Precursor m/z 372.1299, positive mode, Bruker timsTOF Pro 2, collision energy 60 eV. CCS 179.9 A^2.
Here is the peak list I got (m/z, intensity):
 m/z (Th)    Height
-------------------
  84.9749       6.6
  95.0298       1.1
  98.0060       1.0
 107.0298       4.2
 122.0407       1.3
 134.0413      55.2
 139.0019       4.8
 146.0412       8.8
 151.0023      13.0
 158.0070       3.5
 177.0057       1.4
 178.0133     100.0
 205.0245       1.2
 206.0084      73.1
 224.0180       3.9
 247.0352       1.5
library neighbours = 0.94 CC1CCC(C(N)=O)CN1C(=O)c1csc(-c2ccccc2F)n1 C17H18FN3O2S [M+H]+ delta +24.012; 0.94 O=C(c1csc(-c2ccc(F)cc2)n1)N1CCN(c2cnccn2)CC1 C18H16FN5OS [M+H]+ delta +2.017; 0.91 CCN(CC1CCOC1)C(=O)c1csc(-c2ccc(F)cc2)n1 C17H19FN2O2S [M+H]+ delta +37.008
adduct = [M+H]+
candidate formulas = C11H18N9O4P (+1.9 ppm), C18H18FN5OS (+2.7 ppm), C10H22F5N5S2 (-2.8 ppm), C14H24ClF2N3O2S (-5.3 ppm); 97 CHNOPSFCl formulas within 10 ppm
formula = C18H18FN5OS
groups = amide; benzene ring; piperidine; thiazole; aryl fluoride
name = 1-[2-(2-fluorophenyl)-1,3-thiazole-4-carbonyl]-3-[(1H-1,2,3-triazol-1-yl)methyl]piperidine
smiles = O=C(c1csc(-c2ccccc2F)n1)N1CCCC(Cn2ccnn2)C1
